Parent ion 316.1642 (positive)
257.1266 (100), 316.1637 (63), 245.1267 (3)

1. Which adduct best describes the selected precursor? [M+H]+
2. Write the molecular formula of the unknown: C15H20F3N3O
3. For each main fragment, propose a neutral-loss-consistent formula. 257.1266 C13H16F3N2+
4. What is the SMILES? NC(=O)CCN1CCN(Cc2cccc(C(F)(F)F)c2)CC1
5. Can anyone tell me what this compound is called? 3-(4-{[3-(trifluoromethyl)phenyl]methyl}piperazin-1-yl)propanamide
6. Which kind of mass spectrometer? Bruker timsTOF Pro 2
7. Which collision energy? 20 eV
8. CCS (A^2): 177.0
